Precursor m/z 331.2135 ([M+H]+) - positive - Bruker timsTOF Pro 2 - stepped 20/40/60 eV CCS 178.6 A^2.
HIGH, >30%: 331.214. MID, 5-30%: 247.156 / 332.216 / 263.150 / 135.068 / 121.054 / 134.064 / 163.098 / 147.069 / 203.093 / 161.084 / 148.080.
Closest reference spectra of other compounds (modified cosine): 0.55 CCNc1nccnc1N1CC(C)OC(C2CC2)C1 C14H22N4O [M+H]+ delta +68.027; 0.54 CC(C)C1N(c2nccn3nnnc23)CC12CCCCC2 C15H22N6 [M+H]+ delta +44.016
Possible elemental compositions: C15H27FN4O3 (-1.5 ppm), C18H26N4O2 (+2.0 ppm), C17H31ClN2O2 (-3.6 ppm), C12H28F2N4O4 (-5.0 ppm), C16H25F3N4 (+9.4 ppm); 19 CHNOPSFCl formulas within 10 ppm
Molecular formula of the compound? C18H26N4O2
In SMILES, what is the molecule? c1cnc(N2CCOC3(CCC3)C2)c(N2CCOC3(CCC3)C2)n1
